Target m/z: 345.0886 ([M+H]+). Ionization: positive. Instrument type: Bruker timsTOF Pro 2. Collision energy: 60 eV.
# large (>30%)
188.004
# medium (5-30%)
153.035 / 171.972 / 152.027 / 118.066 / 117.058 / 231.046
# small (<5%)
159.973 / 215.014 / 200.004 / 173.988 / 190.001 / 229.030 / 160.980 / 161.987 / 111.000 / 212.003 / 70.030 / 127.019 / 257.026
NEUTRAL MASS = 344.0807
PRECURSOR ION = C14H19Cl2N4O2+
FRAGMENTS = 188.004 C8H8Cl2N+; 171.972 C7H4Cl2N+; 152.027 C8H7ClN+; 118.066 C8H8N+; 117.058 C8H7N+
FORMULA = C14H18Cl2N4O2
RDBE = 7
GROUPS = amide, aniline nitrogen, urea, benzene ring, piperazine, aryl chloride
SMILES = NC(=O)NCCC(=O)N1CCN(c2c(Cl)cccc2Cl)CC1
